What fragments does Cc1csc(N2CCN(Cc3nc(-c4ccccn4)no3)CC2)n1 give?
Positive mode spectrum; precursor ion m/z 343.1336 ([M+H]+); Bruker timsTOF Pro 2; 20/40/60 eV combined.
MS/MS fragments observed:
+ <5%: 73.0111; 100.0218 [C4H6NS+]; 127.0328 [C5H7N2S+]; 139.0325 [C6H7N2S+]; 143.0449; 153.0482 [C7H9N2S+]. ++ 5-30%: 80.0498 [C5H6N+]; 82.0654 [C5H8N+]; 114.0376; 115.0329 [C4H7N2S+]; 167.0641 [C8H11N2S+]; 198.0868; 343.1335 [C16H19N6OS+]. +++ >30%: 141.0486 [C6H9N2S+]; 196.0910 [C9H14N3S+].
Collision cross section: 170.8
